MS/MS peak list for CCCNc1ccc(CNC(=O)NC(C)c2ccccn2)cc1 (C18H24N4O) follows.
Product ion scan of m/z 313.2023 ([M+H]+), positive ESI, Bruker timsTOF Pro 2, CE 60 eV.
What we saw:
abundant [> 30 %] at m/z 106.0653 [C7H8N+].
less abundant [5–30 %] at m/z 78.0346 [C5H4N+],79.0541 [C6H7+],119.0731 [C8H9N+],148.1120 [C10H14N+].
